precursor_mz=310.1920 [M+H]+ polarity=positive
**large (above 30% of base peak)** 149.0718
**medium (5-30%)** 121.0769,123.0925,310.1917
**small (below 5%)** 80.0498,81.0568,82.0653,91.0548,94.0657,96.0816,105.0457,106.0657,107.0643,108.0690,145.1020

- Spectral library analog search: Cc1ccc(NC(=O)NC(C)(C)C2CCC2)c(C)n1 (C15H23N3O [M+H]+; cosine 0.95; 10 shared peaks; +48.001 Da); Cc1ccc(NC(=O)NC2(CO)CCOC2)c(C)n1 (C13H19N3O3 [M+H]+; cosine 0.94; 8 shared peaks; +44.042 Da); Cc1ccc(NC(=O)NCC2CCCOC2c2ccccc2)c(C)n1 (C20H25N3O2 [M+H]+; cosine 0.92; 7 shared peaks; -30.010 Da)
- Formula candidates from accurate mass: C19H23N3O (+2.0 ppm), C11H27N5O3S (+4.1 ppm), C16H27N3OS (-8.9 ppm); 16 CHNOPSFCl formulas within 10 ppm
- Deduce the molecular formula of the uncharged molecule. C19H23N3O
- What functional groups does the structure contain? urea; benzene ring; pyridine
- What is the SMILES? c1ccccc1CC(NC(=O)Nc1ccc(C)nc1C)C1CC1
- Instrument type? Bruker timsTOF Pro 2
- Collision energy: 20/40/60 eV combined
- Collision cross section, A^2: 177.9
